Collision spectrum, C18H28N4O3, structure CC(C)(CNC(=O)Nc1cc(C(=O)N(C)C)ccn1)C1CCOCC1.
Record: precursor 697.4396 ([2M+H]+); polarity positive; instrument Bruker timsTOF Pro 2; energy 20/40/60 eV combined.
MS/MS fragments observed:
strong (above 30% of base peak): 349.224
medium (5-30%): 166.098 / 192.077 / 158.155
weak (below 5%): 141.128
Collision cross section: 261.0
